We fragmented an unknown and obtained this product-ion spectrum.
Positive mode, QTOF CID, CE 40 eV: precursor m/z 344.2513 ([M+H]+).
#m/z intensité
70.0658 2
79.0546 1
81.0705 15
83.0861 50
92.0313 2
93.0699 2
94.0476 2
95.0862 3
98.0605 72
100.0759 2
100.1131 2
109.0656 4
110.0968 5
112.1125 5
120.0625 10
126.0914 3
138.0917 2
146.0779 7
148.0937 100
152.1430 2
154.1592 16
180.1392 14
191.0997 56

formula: C18H31F2N3O
smiles: O=C(NC1CCN(CC(F)F)CC1)N(CC1CC1)C1CCCCC1
name: 1-cyclohexyl-1-(cyclopropylmethyl)-3-[1-(2,2-difluoroethyl)piperidin-4-yl]urea
